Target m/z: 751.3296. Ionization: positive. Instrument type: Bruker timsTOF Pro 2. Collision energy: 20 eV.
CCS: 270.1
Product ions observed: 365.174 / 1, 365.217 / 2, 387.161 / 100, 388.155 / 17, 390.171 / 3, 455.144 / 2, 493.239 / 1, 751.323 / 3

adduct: [2M+Na]+
formula: C21H21FN4O
